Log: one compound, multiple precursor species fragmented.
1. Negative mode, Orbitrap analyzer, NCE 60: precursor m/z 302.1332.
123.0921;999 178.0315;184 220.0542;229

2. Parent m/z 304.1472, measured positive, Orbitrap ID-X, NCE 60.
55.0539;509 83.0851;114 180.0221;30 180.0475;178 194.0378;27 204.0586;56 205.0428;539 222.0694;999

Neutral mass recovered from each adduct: 303.1405 from 302.1332 as [M-H]-, 303.1399 from 304.1472 as [M+H]+.
1. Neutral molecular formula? C16H21N3OS
2. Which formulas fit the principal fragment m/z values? from the [M+H]+ precursor, 222.0694 C10H12N3OS+, 205.0428 C10H9N2OS+, 204.0586 C10H10N3S+, 83.0851 C6H11+, 55.0539 C4H7+
3. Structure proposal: O=c1[nH]c(NC2CCCCC2)nc2sc3c(c12)CCCC3
